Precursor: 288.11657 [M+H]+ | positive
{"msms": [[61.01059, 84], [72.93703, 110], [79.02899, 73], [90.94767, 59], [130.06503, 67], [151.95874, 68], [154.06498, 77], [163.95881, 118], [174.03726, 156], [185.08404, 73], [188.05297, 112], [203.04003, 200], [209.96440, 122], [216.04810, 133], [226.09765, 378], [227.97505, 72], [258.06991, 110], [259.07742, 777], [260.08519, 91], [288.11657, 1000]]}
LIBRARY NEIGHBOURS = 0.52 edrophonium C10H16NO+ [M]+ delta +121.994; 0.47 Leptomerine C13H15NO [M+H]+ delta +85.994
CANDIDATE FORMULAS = C15H17N3OS (+0.2 ppm), C12H15F2N3O3 (+4.0 ppm), C10H12F3N7 (-4.6 ppm), C10H17F4N3S (+4.7 ppm); 13 CHNOPSFCl formulas within 5 ppm
FORMULA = C15H17N3OS
PRECURSOR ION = C15H18N3OS+
FRAGMENTS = 259.07742 C13H13N3OS+, 216.04810 C12H10NOS+, 174.03726 C10H8NS+
SMILES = CCNc1nc(-c2ccc3c(c2)CC(=O)N3C)c(C)s1
INSTRUMENT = Orbitrap ID-X, MSn scans merged into one pseudo-MS2
COLLISION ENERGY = merged NCE 20/40/45/60
